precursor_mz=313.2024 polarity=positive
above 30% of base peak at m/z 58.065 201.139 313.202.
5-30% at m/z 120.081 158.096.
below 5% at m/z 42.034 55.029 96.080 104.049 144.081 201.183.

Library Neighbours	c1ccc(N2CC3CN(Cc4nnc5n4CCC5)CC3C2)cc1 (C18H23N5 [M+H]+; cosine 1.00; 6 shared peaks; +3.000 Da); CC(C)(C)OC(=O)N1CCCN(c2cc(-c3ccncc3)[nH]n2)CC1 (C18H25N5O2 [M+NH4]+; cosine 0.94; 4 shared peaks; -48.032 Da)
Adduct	[M+H]+
Formula	C18H24N4O
Precursor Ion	C18H25N4O+
Smiles	CC(C)c1noc(CN2CC3CN(c4ccccc4)CC3C2)n1
Instrument	Orbitrap ID-X
Collision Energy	stepped or merged NCE 20/30/60
